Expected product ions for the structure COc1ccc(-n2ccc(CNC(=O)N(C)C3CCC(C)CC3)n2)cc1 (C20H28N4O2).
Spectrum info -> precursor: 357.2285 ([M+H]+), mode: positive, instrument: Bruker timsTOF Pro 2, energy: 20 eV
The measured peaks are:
SMALL PEAKS (≤ 5 %): m/z 154.1231 [C9H16NO+]
MID-SIZE PEAKS (5–30 %): m/z 97.1017 [C7H13+] 357.2297 [C20H29N4O2+]
BIG PEAKS (> 30 %): m/z 128.1438 [C8H18N+] 187.0870 [C11H11N2O+] 230.0930 [C12H12N3O2+]
CCS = 195.0
